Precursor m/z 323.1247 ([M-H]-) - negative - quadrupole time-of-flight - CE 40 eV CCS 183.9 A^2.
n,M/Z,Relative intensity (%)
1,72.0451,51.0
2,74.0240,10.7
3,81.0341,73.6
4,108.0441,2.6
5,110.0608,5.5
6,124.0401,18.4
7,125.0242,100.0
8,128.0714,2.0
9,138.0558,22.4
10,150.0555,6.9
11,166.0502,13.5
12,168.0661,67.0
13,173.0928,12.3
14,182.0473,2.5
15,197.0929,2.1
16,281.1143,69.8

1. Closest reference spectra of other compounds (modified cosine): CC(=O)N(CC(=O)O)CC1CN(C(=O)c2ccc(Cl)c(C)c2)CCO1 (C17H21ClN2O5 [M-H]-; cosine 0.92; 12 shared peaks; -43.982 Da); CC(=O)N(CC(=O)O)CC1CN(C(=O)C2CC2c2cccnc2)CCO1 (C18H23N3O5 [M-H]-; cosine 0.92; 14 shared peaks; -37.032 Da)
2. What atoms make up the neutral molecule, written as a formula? C15H20N2O6
3. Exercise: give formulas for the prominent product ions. 281.1143 C13H17N2O5-, 168.0661 C8H10NO3-, 166.0502 C8H8NO3-, 138.0558 C7H8NO2-, 125.0242 C6H5O3-, 124.0401 C6H6NO2-, 81.0341 C5H5O-, 72.0451 C3H6NO-
4. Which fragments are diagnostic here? 74.0240 = glycinate
5. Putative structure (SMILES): CC(=O)N(CC(=O)O)CC1CN(C(=O)c2ccoc2C)CCO1
